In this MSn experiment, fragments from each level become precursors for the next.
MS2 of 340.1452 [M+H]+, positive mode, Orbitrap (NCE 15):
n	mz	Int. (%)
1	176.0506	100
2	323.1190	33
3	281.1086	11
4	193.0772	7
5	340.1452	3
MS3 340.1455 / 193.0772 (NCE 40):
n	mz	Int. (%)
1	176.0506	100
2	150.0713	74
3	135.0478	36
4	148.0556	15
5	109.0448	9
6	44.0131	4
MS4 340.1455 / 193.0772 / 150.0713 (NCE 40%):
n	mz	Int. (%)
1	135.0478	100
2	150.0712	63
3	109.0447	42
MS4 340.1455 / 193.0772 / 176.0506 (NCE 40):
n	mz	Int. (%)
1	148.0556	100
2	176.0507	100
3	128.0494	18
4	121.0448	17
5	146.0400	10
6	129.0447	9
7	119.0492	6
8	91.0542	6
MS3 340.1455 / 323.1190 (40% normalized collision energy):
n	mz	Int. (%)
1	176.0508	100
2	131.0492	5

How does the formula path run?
C19H19FN3O2+, minus C9H9NO gives C10H10FN2O+, minus CHNO gives C9H9FN+
C19H19FN3O2+, minus C9H9NO gives C10H10FN2O+, minus H3N gives C10H7FNO+
C19H19FN3O2+, minus H3N gives C19H16FN2O2+
formula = C19H18FN3O2
smiles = Cn1cc(C(=O)NC(CC(N)=O)c2ccccc2)c2cc(F)ccc21
